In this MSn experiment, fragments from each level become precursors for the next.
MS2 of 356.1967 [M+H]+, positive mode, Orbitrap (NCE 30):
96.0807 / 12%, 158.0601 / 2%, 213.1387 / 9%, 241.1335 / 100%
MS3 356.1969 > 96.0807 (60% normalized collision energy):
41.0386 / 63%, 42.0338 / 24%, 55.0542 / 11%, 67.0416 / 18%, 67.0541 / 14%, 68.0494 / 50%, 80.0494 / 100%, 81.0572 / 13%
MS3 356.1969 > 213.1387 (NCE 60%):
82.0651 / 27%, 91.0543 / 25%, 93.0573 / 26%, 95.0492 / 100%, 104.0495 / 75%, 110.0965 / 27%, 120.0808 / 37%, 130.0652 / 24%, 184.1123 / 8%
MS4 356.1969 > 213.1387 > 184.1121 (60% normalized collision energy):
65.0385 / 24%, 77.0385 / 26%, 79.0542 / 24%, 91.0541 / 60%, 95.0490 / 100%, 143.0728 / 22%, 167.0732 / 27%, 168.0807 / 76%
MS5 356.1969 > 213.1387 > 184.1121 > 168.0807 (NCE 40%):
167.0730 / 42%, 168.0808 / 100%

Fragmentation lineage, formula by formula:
C20H26N3O3+ -(C14H16N2O3)-> C6H10N+
C20H26N3O3+ -(C6H9NO3)-> C14H17N2+ -(CH3N)-> C13H14N+ -(CH4)-> C12H10N+
Formula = C20H25N3O3
Smiles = n1oc(CN2CCCCC2C(=O)N2CCOCC2)cc1-c1ccccc1
